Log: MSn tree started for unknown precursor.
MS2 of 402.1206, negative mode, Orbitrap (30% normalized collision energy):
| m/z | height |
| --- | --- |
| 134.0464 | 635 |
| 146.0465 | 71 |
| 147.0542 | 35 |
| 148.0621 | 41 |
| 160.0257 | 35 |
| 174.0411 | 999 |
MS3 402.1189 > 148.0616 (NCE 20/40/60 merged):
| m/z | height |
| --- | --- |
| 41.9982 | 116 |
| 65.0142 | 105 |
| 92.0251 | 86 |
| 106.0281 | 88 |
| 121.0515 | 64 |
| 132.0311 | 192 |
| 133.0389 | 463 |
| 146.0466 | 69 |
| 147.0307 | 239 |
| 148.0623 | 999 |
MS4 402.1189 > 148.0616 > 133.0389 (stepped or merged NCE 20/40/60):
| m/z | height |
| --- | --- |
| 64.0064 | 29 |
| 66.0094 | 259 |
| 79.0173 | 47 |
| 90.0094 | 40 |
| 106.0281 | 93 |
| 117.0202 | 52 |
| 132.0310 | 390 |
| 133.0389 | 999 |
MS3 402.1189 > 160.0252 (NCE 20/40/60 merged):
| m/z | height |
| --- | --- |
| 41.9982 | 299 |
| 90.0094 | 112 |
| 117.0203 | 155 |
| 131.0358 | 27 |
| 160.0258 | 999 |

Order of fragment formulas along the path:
C21H16N5O4- -(C15H14O3)-> C6H2N5O-
Question: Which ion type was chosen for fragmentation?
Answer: [M-H]-
Question: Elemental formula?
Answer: C21H17N5O4
Question: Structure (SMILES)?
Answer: O(C(=O)Nc1ncnc2c1ncn2CC(=O)O)C(c1ccccc1)c1ccccc1
